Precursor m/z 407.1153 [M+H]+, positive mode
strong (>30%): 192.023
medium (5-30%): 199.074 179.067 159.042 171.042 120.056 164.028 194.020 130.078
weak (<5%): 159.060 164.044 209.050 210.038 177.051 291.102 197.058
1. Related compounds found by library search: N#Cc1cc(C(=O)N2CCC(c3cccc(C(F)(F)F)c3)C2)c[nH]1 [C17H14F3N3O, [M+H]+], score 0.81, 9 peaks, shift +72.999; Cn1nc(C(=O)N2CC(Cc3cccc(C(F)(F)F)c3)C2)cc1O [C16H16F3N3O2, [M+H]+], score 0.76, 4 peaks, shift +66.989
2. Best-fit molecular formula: C19H17F3N4OS
3. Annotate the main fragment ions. 199.074 C11H10F3+, 192.023 C8H6N3OS+, 171.042 C9H6F3+, 164.028 C7H6N3S+, 159.060 C11H8F+, 159.042 C8H6F3+
4. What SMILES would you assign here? Cn1cc(-c2nc(C(=O)NCC3(c4cccc(C(F)(F)F)c4)CC3)cs2)cn1
5. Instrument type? Bruker timsTOF Pro 2
6. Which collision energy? 40 eV
7. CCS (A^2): 192.2
